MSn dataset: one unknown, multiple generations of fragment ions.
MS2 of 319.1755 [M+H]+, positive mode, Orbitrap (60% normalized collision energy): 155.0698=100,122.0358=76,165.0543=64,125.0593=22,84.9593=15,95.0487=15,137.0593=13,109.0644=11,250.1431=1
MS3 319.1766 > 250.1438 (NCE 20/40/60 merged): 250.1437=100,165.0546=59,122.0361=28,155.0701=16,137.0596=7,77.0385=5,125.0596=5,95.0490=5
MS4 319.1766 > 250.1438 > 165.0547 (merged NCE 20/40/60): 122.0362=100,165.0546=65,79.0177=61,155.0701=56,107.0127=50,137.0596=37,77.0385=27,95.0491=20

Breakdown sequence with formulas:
C16H23N4O3+ -(C2H3N3)-> C14H20NO3+ -(C5H11N)-> C9H9O3+
1. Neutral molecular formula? C16H22N4O3
2. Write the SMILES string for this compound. C(C(NC(=O)c1cc(OC)cc(OC)c1)C(C)C)n1nccn1
